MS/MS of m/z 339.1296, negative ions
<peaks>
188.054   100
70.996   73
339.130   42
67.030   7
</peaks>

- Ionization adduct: [M-H]-
- Exact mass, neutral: 340.1358
- Give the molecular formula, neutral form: C18H20N4OS
- Proposed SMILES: Cc1nc(Cc2ccccc2)sc1C(=O)NC(C)Cn1ccnc1
- Which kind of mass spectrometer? Bruker timsTOF Pro 2
- Which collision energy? 20/40/60 eV combined
- CCS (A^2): 191.1
